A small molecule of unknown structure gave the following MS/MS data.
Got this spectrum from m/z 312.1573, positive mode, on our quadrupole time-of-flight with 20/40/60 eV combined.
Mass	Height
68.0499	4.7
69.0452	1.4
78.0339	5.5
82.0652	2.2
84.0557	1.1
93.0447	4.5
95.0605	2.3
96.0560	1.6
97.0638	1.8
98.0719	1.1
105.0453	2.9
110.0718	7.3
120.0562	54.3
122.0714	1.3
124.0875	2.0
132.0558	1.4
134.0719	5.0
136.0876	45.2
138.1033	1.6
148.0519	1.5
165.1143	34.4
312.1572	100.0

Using [M+H]+, the arithmetic 312.1573 - 1.0073 gives 311.1500 Da for M.
31 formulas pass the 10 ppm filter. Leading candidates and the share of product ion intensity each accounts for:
C15H17N7O +1.8 ppm, 100%
C12H18FN7O2 -1.9 ppm, 100%
C14H21N3O5 +6.1 ppm, 100%
Explained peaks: C15H17N7O ties C14H21N3O5. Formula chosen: C15H17N7O (+1.8 ppm, RDBE 11).
Explained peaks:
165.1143 C8H13N4+, loss of C7H5N3O
136.0876 C7H10N3+, loss of C8H8N4O
120.0562 C6H6N3+, loss of C9H12N4O
110.0718 C5H8N3+, loss of C10H10N4O
78.0339 C5H4N+, loss of C10H14N6O
The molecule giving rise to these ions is Cc1nc2n(n1)CC(NCc1nc(-c3cccnc3)no1)CC2 (C15H17N7O).
Can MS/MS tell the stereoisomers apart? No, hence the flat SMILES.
